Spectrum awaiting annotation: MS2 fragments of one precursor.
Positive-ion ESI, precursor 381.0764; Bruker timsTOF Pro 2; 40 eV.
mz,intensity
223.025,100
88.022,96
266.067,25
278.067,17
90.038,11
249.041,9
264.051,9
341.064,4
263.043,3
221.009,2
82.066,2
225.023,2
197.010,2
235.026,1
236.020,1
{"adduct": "[M+H]+", "neutral_mass": "380.0685", "precursor_ion": "C14H17ClF3N4OS+", "fragments": "341.064 C14H15ClFN4OS+, 278.067 C11H12ClF3N3+, 266.067 C10H12ClF3N3+, 264.051 C10H10ClF3N3+, 249.041 C10H9ClF3N2+, 223.025 C8H7ClF3N2+, 90.038 C3H8NS+, 88.022 C3H6NS+", "formula": "C14H16ClF3N4OS", "rdbe": "7", "groups": "amide; secondary amine; thioether; pyridine; piperazine; trifluoromethyl; aryl chloride", "name": "1-[3-chloro-5-(trifluoromethyl)pyridin-2-yl]-4-(1,3-thiazolidine-4-carbonyl)piperazine", "smiles": "O=C(C1CSCN1)N1CCN(c2ncc(C(F)(F)F)cc2Cl)CC1"}
